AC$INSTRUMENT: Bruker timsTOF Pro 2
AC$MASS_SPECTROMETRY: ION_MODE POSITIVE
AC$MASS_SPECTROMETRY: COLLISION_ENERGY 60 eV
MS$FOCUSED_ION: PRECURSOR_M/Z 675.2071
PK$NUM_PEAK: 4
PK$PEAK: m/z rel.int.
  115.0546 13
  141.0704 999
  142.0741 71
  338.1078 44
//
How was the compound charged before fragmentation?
[2M+H]+
Which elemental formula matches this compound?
C17H15N5OS
Peak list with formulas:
338.1078 C17H16N5OS+, 141.0704 C11H9+
Ring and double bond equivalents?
13
Structure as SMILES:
c1cc(CSCc2cc(=O)n3nc(N)[nH]c3n2)c2ccccc2c1
Identity:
2-amino-5-({[(naphthalen-1-yl)methyl]sulfanyl}methyl)-3H,7H-[1,2,4]triazolo[1,5-a]pyrimidin-7-one
